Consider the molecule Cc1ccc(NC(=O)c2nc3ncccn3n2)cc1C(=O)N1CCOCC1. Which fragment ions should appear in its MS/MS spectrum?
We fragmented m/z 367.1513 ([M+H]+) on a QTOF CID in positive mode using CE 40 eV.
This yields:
Ion at 349.140, int. 30
Ion at 280.083, int. 355
Ion at 252.088, int. 167
Ion at 224.093, int. 113
Ion at 160.040, int. 999
Ion at 147.031, int. 181
Ion at 132.045, int. 153
Ion at 121.051, int. 24
Collision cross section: 192.3
